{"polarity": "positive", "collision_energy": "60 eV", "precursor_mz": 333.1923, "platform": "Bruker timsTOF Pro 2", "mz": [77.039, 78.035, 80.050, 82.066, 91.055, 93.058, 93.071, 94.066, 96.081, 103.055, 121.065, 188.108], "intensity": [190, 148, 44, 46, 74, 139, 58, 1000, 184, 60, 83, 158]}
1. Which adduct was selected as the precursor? [M+H]+
2. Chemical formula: C17H24N4O3
3. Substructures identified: methoxy; tertiary amine; benzene ring; pyrrolidine
4. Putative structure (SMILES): CCn1c(C2CC(OC)CN2CCOc2ccccc2)n[nH]c1=O
